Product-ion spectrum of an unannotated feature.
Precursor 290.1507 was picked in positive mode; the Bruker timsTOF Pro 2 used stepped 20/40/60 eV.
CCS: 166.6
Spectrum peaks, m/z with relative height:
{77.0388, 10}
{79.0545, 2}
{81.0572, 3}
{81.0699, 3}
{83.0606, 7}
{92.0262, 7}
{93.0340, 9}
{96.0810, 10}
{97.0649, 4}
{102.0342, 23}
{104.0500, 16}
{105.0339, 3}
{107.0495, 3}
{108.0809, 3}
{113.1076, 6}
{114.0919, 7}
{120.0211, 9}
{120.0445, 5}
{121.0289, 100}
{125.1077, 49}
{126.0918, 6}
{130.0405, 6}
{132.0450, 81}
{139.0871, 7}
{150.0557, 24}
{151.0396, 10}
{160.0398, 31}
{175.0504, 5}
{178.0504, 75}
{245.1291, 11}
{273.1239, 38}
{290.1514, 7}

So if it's [M+H]+, the molecule itself is 290.1507 - 1.0073 = 289.1434 Da.
Searched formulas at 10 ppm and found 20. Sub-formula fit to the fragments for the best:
C8H19N9OS +0.3 ppm, 80%
C15H19N3O3 +2.7 ppm, 100%
C10H20ClN7O +5.7 ppm, 75%
C8H16FN9O2 +8.0 ppm, 64%
Note: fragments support C15H19N3O3 best. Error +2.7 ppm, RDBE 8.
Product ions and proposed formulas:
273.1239 C15H17N2O3+, loss of ammonia (H3N)
160.0398 C9H6NO2+, loss of C6H14N2O
132.0450 C8H6NO+, loss of C7H14N2O2
125.1077 C7H13N2+, loss of C8H7NO3
121.0289 C7H5O2+, loss of C8H15N3O
Candidate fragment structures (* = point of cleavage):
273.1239 *C(=O)c1ccccc1OCc1nc(CCC(C)C)no1
121.0289 *Oc1ccccc1C(*)=O
Hence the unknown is CC(C)CCc1noc(COc2ccccc2C(N)=O)n1, corresponding to C15H19N3O3.
